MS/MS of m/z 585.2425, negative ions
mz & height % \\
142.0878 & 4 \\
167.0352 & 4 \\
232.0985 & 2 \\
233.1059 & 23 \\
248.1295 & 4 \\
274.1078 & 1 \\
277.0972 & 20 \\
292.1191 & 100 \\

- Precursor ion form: [2M-H]-
- What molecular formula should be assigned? C15H19NO5
- MS2 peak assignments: 292.1191 C15H18NO5-, 248.1295 C14H18NO3-, 142.0878 C7H12NO2-
- Report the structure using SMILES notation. O=C(O)CC1CCN(C(=O)c2cc(OC)ccc2O)CC1
- Substance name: 2-[1-(2-hydroxy-5-methoxybenzoyl)piperidin-4-yl]acetic acid
- Which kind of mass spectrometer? Bruker timsTOF Pro 2
- Energy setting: stepped 20/40/60 eV
- CCS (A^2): 236.3
